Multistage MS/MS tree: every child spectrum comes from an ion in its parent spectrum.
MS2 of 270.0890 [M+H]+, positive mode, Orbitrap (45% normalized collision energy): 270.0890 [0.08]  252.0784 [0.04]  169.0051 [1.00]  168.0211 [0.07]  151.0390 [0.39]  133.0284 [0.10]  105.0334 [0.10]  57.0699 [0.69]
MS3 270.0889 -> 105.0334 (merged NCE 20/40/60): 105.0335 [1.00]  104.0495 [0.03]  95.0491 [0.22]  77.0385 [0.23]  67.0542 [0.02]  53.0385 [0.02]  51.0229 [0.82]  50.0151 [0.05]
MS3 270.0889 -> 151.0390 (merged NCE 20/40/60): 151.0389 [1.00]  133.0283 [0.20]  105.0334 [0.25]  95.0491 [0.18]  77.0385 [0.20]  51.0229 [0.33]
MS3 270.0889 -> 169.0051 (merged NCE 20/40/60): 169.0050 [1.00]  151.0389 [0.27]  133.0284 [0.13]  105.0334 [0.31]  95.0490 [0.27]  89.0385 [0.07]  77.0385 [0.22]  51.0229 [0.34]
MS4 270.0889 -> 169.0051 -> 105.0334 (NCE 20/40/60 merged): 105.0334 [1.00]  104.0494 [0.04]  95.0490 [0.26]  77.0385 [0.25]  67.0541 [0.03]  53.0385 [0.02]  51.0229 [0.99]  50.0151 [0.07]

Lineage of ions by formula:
C13H17ClNO3+ -(C6H12ClNO2)-> C7H5O+
C13H17ClNO3+ -(C5H11NO)-> C8H6ClO2+ -(CHClO)-> C7H5O+
FORMULA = C13H16ClNO3
SMILES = CC(C)(C)C(=O)NCc1ccc(Cl)c(C(=O)O)c1
